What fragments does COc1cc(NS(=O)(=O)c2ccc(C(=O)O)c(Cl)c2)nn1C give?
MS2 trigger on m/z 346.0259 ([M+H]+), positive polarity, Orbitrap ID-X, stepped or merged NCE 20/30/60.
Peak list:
42.0340 (23), 70.0289 (553), 75.0009 (30), 84.0445 (194), 112.0508 (770, C4H6N3O+), 126.0658 (358, C5H8N3O+), 127.0736 (999, C5H9N3O+), 346.0256 (672, C12H13ClN3O5S+)
